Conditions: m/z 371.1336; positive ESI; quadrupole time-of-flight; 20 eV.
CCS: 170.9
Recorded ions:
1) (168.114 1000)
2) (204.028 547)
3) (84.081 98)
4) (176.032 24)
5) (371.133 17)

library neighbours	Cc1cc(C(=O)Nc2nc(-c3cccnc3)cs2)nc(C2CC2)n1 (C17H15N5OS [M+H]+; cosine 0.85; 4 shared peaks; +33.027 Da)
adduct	[M+H]+
neutral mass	370.1253
formula	C16H17F3N4O3
fragments	204.028 C8H5F3NO2+; 84.081 C5H10N+
diagnostic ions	84.081 = tetrahydropyridinium (piperidine type)
smiles	Cc1nc(C2CCCCN2C(=O)Cn2cccc(C(F)(F)F)c2=O)no1
